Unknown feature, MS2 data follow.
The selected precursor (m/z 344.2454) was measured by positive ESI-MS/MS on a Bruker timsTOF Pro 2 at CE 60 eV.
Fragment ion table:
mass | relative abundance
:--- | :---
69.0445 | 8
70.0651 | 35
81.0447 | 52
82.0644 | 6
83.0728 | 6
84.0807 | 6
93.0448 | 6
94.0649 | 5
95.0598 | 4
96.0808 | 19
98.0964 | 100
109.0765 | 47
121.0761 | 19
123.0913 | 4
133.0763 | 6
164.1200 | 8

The [M+H]+ assignment implies a neutral mass of 344.2454 - 1.0073 = 343.2381 Da.
Note: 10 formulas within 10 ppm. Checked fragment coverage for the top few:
C16H30FN5O2 -0.7 ppm, 98%
C17H34N3O2P -2.2 ppm, 98%
C19H29N5O +2.7 ppm, 100%
Fragment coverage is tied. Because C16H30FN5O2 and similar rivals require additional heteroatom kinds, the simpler C19H29N5O is chosen (+2.7 ppm; RDBE 8).
Fragment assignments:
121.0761 C7H9N2+, loss of C12H21N3O
109.0765 C6H9N2+, loss of C13H21N3O
98.0964 C6H12N+, loss of C13H18N4O
81.0447 C4H5N2+, loss of C15H25N3O
70.0651 C4H8N+, loss of C15H22N4O
This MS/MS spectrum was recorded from CCn1nccc1C1OCCCC1CN1CCC(n2ccnc2)CC1, which has the formula C19H29N5O.
